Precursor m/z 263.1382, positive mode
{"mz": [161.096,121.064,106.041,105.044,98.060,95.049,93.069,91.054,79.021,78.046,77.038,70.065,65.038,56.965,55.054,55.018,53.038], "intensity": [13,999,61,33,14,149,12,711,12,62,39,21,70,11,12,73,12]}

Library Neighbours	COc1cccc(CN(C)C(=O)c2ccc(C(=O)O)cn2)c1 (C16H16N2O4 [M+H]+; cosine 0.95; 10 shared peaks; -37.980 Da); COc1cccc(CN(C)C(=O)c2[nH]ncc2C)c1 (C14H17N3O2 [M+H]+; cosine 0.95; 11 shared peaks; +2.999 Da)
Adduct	[M+H]+
Formula	C14H18N2O3
Smiles	c1ccc(CNC(=O)C2CCC(=O)NC2)cc1OC
Instrument	Orbitrap ID-X
Collision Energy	NCE 60%
